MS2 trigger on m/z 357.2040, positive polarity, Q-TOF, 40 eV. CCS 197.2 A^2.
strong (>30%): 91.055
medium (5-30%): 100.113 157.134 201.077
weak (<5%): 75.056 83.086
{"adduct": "[M+H]+", "candidate_formulas": "C18H24N6O2 (+1.8 ppm), C20H33ClOS (+7.5 ppm), C15H34ClN2O3P (-8.0 ppm), C12H29ClN6O4 (+8.0 ppm); 49 CHNOPSFCl formulas within 10 ppm", "formula": "C18H24N6O2", "groups": "amide; urea; benzene ring", "smiles": "O=C(CNC(=O)Nc1cn(Cc2ccccc2)nn1)NC1CCCCC1"}
